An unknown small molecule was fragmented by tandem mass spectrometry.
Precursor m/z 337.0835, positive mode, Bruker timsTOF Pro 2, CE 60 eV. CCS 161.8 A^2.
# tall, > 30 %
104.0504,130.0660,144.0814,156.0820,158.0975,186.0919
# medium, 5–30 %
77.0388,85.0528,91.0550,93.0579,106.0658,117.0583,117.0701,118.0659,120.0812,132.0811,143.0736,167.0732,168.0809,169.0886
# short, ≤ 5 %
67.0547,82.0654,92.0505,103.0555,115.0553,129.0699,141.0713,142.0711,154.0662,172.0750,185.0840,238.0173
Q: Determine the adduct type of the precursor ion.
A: [M+H]+
Q: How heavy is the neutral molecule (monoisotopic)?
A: 336.0755
Q: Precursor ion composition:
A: C13H16F3N2O3S+
Q: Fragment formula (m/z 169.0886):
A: C12H11N+
Q: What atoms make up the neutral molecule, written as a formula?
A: C13H15F3N2O3S
Q: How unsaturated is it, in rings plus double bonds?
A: 6
Q: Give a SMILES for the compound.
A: NC(=O)C1CCN(c2ccccc2S(=O)(=O)C(F)(F)F)CC1
